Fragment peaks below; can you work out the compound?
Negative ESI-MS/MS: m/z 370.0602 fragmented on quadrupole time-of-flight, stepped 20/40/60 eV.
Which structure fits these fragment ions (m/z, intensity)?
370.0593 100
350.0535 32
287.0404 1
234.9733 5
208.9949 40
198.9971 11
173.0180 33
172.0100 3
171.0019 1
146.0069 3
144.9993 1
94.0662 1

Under [M-H]-, neutral M equals 370.0602 + 1.0073 = 371.0675 Da.
Of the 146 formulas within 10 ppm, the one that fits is C16H16ClF2N3OS (+1.1 ppm, RDBE 9).
MS2 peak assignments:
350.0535 C16H14ClFN3OS-, loss of hydrogen fluoride (FH)
234.9733 C10H4ClN2OS-, loss of C6H11F2N
208.9949 C9H6ClN2S-, loss of C7H9F2NO
198.9971 C10H3N2OS-, loss of C6H12ClF2N
173.0180 C9H5N2S-, loss of C7H10ClF2NO
Annotated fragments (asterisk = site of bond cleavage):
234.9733 *C(=O)Nc1ccc(-c2ccc(Cl)s2)nc1
208.9949 *Nc1ccc(-c2ccc(Cl)s2)nc1
198.9971 *C(=O)Nc1ccc(-c2ccc(*)s2)nc1
173.0180 *Nc1ccc(-c2ccc(*)s2)nc1
Verdict: O=C(Nc1ccc(-c2ccc(Cl)s2)nc1)N1CCCC(F)(F)CC1 (formula C16H16ClF2N3OS).
